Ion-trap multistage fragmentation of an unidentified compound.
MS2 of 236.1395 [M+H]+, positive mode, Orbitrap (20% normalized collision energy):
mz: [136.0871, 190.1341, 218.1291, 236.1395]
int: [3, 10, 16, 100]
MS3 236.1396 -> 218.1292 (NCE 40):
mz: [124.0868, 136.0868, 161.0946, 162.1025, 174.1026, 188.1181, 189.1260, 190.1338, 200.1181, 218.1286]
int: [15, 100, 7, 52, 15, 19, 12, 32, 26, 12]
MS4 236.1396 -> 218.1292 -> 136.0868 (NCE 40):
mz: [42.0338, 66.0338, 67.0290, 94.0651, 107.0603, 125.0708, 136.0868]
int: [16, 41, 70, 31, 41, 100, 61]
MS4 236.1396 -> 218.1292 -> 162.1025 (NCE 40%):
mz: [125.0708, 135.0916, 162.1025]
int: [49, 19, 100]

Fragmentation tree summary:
C12H18N3O2+ -(H2O)-> C12H16N3O+ -(C5H6O)-> C7H10N3+
C12H18N3O2+ -(H2O)-> C12H16N3O+ -(C3H4O)-> C9H12N3+
Empirical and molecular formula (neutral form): C12H17N3O2
Proposed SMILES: n1c(C)cc(C)nc1N1CCC(C(=O)O)CC1
